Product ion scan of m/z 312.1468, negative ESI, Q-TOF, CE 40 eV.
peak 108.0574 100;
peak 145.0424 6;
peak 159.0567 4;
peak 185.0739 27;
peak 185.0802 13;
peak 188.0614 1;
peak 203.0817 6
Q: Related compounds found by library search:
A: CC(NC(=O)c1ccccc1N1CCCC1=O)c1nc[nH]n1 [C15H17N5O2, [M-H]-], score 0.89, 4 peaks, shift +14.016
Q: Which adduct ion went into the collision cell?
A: [M-H]-
Q: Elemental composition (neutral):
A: C16H19N5O2
Q: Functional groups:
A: amide; lactam; benzene ring
Q: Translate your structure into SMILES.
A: N(C(=O)c1ccccc1N1CCCC1=O)C(C)c1nnc(C)[nH]1
